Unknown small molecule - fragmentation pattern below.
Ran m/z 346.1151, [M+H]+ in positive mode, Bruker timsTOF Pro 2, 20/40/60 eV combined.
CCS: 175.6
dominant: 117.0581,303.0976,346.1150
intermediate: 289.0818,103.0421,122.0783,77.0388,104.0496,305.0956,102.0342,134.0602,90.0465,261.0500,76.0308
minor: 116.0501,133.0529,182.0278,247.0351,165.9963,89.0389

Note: [M+H]+ assumed; M = 346.1151 - 1.0073 = 345.1078 Da.
Tolerance 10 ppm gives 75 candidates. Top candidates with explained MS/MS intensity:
C11H11F4N9 +1.4 ppm, 96%
C13H17F2N5O2S +2.1 ppm, 100%
C10H16ClN9O3 +3.9 ppm, 97%
Note: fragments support C13H17F2N5O2S best. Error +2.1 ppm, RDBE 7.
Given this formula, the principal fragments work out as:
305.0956 C13H15N5O2S+, loss of F2H3
122.0783 C5H10F2N+, loss of C8H8N4O2S
77.0388 C6H5+, loss of C7H13F2N5O2S; phenyl
Cleavage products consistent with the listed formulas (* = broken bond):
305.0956 *C(*)CN(CCC)S(=O)(=O)c1cccc(-c2nnnn2C)c1
122.0783 *N(CCC)CC(F)F
77.0388 *c1cccc(*)c1
Confirmed: CCCN(CC(F)F)S(=O)(=O)c1cccc(-c2nnnn2C)c1 (C13H17F2N5O2S).
